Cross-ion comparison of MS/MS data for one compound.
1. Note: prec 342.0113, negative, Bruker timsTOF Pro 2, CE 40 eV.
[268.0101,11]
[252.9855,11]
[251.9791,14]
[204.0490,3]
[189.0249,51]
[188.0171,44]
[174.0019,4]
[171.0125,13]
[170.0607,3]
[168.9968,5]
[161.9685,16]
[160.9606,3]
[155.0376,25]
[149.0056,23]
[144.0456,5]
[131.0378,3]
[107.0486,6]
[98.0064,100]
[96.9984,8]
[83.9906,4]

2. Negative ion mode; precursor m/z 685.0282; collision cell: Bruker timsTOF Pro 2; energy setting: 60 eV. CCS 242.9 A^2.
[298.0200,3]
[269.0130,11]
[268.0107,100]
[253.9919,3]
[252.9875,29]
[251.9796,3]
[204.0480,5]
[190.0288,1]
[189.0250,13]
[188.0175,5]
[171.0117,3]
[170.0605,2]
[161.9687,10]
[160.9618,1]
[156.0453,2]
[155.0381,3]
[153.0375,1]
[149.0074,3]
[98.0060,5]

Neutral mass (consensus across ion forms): 343.0186 from 342.0113 as [M-H]-, 343.0177 from 685.0282 as [2M-H]-
1. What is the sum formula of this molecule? C13H13NO6S2
2. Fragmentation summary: from the [2M-H]- precursor, 268.0107 C11H10NO3S2-, 251.9796 C10H6NO3S2-, 171.0117 C7H7O3S-, 161.9687 C4H4NO2S2-, 98.0060 C4H4NS-
3. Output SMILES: COc1cc(S(=O)(=O)Nc2ccsc2)cc(C(=O)O)c1OC
